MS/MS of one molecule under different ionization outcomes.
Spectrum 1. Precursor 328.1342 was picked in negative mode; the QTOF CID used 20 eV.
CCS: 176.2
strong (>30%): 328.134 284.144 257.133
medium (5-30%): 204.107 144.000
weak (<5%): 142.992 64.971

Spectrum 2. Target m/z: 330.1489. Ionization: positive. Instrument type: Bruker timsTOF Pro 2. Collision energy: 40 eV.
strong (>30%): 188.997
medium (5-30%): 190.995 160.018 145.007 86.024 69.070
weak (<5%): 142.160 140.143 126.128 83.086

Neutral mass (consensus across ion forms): 329.1415 from 328.1342 as [M-H]-; 329.1416 from 330.1489 as [M+H]+
formula: C14H23N3O4S
fragments: from the [M+H]+ precursor, 188.997 C5H5N2O4S+; 145.007 C4H5N2O2S+; 140.143 C9H18N+; 83.086 C6H11+; 69.070 C5H9+
smiles: CC1(C)CCC(C)(C)N(S(=O)(=O)c2cnn(CC(=O)O)c2)C1
